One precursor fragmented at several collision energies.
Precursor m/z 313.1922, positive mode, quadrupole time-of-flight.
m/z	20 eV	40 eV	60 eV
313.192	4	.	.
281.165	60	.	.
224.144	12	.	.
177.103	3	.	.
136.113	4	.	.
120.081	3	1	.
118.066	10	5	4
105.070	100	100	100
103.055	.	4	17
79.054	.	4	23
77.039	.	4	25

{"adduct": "[M+H]+", "fragments": "281.165 C18H21N2O+; 105.070 C8H9+; 103.055 C8H7+; 79.054 C6H7+; 77.039 C6H5+", "formula": "C19H24N2O2", "smiles": "COCc1ccccc1CNC(=O)N(C)Cc1ccccc1C", "name": "3-{[2-(methoxymethyl)phenyl]methyl}-1-methyl-1-[(2-methylphenyl)methyl]urea"}
